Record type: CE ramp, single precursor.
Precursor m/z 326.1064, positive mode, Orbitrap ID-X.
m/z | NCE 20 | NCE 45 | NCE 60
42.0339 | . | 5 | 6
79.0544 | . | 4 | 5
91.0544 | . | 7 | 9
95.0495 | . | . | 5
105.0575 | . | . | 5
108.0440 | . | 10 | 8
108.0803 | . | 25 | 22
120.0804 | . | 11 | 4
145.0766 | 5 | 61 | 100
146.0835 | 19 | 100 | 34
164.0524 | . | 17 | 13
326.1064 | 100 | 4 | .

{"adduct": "[M+H]+", "fragments": "120.0804 C8H10N+; 108.0803 C7H10N+", "formula": "C16H15N5OS", "smiles": "Cc1occc1-c1nnc2sc(-c3cccc(N(C)C)c3)nn12"}
